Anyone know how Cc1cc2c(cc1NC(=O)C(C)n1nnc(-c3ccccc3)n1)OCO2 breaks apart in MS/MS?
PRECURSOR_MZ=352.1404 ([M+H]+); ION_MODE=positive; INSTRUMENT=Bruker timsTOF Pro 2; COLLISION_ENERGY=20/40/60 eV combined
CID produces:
77.038 : 9% C6H5+, 79.054 : 4% C6H7+, 91.054 : 6% C7H7+, 93.070 : 6% C7H9+, 103.054 : 10% C8H7+, 104.051 : 5% C7H6N+, 105.057 : 4% C7H7N+, 105.070 : 10%, 120.081 : 30% C8H10N+, 130.066 : 6% C9H8N+, 148.076 : 48% C9H10NO+, 150.055 : 5% C8H8NO2+, 163.069 : 9%, 176.035 : 10% C9H6NO3+, 176.071 : 100% C10H10NO2+, 178.087 : 20% C10H12NO2+, 191.058 : 13%, 206.082 : 36% C11H12NO3+, 352.140 : 17% C18H18N5O3+
CCS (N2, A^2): 187.1
